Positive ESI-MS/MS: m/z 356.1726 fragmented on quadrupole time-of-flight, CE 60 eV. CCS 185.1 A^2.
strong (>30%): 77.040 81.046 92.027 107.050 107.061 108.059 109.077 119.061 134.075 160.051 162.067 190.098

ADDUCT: [M+H]+
FORMULA: C18H21N5O3
SMILES: CCn1ccnc1C1OCCC1Nc1nc(-c2cccc(OC)c2)no1
